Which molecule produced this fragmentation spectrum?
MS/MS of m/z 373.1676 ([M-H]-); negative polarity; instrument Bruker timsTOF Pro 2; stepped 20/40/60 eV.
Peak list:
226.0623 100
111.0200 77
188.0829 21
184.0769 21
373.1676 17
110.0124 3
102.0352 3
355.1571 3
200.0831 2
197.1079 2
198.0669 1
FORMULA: C22H22N4O2
GROUPS: amide; lactam; tertiary amine; nitrile; benzene ring
SMILES: N#Cc1cccc(CNC(=O)CN2CC(=O)Nc3cccc4c3C2CCC4)c1
